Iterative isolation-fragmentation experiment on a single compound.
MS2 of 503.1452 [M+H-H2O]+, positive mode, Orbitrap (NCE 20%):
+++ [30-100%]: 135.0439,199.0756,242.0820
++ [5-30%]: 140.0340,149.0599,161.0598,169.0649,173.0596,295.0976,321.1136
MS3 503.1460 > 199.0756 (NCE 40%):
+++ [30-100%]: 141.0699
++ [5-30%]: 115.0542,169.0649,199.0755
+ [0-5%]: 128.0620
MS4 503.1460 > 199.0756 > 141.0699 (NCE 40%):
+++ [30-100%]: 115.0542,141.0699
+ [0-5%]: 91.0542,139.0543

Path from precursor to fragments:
C27H23N2O8+ -(C14H12N2O6)-> C13H11O2+ -(C2H2O2)-> C11H9+
1. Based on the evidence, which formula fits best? C27H24N2O9
2. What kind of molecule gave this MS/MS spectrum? Organoheterocyclic compounds / Benzodioxoles
3. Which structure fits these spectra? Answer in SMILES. c1cc(OC(=O)N2CCC(C(O)(c3ccc4c(c3)OCO4)c3ccc4c(c3)OCO4)CC2)ccc1[N+](=O)[O-]
